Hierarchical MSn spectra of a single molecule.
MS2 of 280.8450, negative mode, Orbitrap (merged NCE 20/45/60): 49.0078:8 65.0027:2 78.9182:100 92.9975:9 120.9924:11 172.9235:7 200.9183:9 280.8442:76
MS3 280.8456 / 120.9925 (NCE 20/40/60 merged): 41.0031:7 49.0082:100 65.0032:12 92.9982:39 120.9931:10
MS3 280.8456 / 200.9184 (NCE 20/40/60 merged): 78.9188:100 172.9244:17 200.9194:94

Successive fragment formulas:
C6H3Br2O3-, minus Br2H2 gives C6HO3-
C6H3Br2O3-, minus BrH gives C6H2BrO3-
1. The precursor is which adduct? [M-H]-
2. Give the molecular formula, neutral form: C6H4Br2O3
3. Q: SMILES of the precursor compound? Oc1cc(O)c(Br)c(O)c1Br
4. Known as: 2,4-dibromobenzene-1,3,5-triol
